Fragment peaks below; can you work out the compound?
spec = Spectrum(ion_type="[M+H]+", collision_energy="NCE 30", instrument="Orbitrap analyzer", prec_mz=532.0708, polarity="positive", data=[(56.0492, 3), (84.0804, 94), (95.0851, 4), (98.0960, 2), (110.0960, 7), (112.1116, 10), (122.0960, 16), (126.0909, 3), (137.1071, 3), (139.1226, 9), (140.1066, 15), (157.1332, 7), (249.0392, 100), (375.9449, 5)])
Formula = C21H21F3IN3O2
Smiles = O=C(c1ccc(F)c(F)c1Nc1ccc(I)cc1F)N1CC(O)(C2CCCCN2)C1
Name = Cobimetinib
